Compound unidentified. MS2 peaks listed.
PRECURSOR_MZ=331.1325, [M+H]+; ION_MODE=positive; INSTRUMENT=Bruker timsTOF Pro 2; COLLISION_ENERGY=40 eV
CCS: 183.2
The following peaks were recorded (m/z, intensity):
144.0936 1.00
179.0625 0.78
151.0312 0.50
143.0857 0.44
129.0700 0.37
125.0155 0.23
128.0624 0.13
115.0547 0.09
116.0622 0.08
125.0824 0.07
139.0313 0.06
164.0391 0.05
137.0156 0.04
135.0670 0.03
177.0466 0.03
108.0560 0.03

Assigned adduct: [M+H]+. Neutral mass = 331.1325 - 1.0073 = 330.1252 Da.
Accurate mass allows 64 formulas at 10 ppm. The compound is C17H19ClN4O (+1.5 ppm, 10 rings plus double bonds).
Formulas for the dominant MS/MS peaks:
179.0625 C11H12Cl+, loss of C6H8N4O
151.0312 C9H8Cl+, loss of C8H12N4O
144.0936 C11H12+, loss of C6H8ClN4O
143.0857 C11H11+, loss of C6H9ClN4O
129.0700 C10H9+, loss of C7H11ClN4O
Substructure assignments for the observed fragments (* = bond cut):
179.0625 *C1(c2cccc(Cl)c2)CC(C)C1
144.0936 *c1cccc(C2(*)CC(C)C2)c1
143.0857 *c1cccc(C2(*)CC(C)C2)c1
Answer: C17H19ClN4O, CC1CC(C(=O)NCc2nccc(N)n2)(c2cccc(Cl)c2)C1
